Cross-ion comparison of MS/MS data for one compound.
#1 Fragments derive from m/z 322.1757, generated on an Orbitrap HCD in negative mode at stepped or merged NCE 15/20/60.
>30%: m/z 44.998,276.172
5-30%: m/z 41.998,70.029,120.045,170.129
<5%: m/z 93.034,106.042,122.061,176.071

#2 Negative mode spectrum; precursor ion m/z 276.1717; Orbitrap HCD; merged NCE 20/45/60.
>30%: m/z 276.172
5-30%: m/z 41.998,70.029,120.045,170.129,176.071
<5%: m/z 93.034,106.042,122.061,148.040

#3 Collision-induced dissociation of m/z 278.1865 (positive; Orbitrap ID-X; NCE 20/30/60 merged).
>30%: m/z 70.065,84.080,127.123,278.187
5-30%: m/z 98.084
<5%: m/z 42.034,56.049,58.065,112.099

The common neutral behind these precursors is 277.1775 from 322.1757 as [M+HCOO]-, 277.1790 from 276.1717 as [M-H]-, 277.1792 from 278.1865 as [M+H]+.
Composition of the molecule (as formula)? C15H23N3O2. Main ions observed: from the [M+HCOO]- precursor, 276.172 C15H22N3O2-; 170.129 C8H16N3O-; 120.045 C7H6NO-; 70.029 C3H4NO-; 41.998 CNO-. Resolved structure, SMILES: CC(C(=O)NCc1cccc(O)c1)N1CCN(C)CC1.
